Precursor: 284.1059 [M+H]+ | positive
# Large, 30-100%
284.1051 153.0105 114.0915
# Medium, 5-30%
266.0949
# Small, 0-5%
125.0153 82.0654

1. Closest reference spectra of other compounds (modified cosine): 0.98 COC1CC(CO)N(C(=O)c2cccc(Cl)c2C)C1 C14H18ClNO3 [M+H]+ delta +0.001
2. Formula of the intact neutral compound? C14H18ClNO3
3. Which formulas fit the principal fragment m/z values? 266.0949 C14H17ClNO2+, 153.0105 C8H6ClO+, 125.0153 C7H6Cl+, 114.0915 C6H12NO+, 82.0654 C5H8N+
4. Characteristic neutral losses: H2O (water) to 266.0949
5. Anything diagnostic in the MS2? 125.0153 = chlorobenzyl
6. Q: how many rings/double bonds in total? 6
7. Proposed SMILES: COC1CC(CO)N(C(=O)c2cc(Cl)ccc2C)C1
8. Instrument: Bruker timsTOF Pro 2
9. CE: 20 eV
